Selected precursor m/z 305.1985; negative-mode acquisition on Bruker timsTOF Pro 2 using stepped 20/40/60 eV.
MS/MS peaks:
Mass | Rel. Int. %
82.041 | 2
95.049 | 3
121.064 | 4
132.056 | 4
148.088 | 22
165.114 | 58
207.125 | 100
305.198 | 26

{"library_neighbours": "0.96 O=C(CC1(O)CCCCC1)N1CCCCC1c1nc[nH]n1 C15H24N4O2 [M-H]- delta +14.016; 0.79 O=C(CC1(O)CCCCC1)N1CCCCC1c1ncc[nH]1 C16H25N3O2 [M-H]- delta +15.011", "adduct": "[M-H]-", "candidate_formulas": "C16H26N4O2 (+0.7 ppm), C11H27ClN8 (+3.4 ppm), C15H30O6 (+5.0 ppm), C14H25F3N4 (+8.6 ppm), C12H22N10 (+9.4 ppm); 12 CHNOPSFCl formulas within 10 ppm", "formula": "C16H26N4O2", "smiles": "Cc1nc(C2CCCCN2C(=O)CC2(O)CCCCC2)n[nH]1"}
